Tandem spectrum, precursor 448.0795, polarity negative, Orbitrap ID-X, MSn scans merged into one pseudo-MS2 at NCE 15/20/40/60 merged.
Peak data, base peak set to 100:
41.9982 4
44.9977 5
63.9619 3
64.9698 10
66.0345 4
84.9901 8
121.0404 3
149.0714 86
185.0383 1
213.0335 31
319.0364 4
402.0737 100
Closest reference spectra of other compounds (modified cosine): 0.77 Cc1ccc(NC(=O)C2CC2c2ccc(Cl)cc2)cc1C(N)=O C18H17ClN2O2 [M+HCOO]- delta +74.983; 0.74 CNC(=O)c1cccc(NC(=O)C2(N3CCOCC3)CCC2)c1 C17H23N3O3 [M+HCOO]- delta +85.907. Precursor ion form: [M+HCOO]-. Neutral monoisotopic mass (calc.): 403.0814. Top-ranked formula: C16H16F3N3O4S. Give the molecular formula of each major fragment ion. 402.0737 C16H15F3N3O4S-; 213.0335 C8H9N2O3S-; 149.0714 C8H9N2O-. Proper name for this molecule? 1-OXO-N-{[4-(TRIFLUOROMETHOXY)PHENYL]METHYL}-1H,2H,3H,4H,5H-PYRROLO[1,2-A][1,4]DIAZEPINE-8-SULFONAMIDE. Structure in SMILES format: O=C1NCCCn2cc(S(=O)(=O)NCc3ccc(OC(F)(F)F)cc3)cc21.
